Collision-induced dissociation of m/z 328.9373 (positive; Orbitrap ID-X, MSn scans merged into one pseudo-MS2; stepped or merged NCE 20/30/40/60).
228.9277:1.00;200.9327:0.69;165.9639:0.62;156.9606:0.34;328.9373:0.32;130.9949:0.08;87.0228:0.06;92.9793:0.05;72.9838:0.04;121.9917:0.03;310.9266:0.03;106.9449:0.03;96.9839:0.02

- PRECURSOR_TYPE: [M+H]+
- Provide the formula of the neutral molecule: C12H6Cl2N2OS2
- Annotate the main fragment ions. 228.9277 C9H3Cl2OS+, 200.9327 C8H3Cl2S+, 165.9639 C8H3ClS+
- Substructure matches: amide; benzene ring; thiophene; thiazole; aryl chloride
- Predicted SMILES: O=C(Nc1nccs1)c1sc2cc(Cl)ccc2c1Cl
